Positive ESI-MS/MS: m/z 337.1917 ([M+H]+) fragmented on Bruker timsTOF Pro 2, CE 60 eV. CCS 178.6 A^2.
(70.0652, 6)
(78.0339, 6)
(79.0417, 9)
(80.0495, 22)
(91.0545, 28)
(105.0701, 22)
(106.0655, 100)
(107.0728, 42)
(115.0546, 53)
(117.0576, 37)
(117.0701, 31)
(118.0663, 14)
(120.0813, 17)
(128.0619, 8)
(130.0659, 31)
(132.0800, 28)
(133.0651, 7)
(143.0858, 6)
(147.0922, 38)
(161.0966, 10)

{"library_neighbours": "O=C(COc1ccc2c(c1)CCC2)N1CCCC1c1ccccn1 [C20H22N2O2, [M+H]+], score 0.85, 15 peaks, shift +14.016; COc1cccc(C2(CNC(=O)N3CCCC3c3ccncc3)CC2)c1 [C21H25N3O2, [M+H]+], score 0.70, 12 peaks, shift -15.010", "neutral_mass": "336.1838", "formula": "C21H24N2O2", "groups": "amide, benzene ring, pyridine, pyrrolidine", "smiles": "CC(Oc1ccc2c(c1)CCC2)C(=O)N1CCCC1c1ccccn1", "name": "2-(2,3-dihydro-1H-inden-5-yloxy)-1-[2-(pyridin-2-yl)pyrrolidin-1-yl]propan-1-one"}
